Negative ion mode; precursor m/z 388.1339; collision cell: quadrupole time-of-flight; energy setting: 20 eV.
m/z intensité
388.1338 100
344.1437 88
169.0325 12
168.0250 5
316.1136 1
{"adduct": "[M-H]-", "formula": "C19H23N3O4S", "rdbe": "10", "smiles": "c1(CN2CCN(S(=O)(=O)c3ccc(C)c(C)c3)CC2)ncccc1C(=O)O"}
